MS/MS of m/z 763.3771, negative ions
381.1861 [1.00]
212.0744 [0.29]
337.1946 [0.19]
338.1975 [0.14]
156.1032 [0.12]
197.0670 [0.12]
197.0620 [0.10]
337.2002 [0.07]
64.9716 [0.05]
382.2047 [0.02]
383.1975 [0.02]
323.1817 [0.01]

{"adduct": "[2M-H]-", "neutral_mass": "382.1926", "formula": "C19H30N2O4S", "fragments": "337.1946 C18H29N2O2S-, 212.0744 C10H14NO2S-, 156.1032 C8H14NO2-, 64.9716 HO2S-", "groups": "carboxylic acid; tertiary amine; sulfonamide; benzene ring; piperidine", "smiles": "c1cccc(S(=O)(=O)N2CCC(N(CC)CC(=O)O)CC2)c1C(C)(C)C", "instrument": "Bruker timsTOF Pro 2", "collision_energy": "60 eV", "ccs": "270.5"}
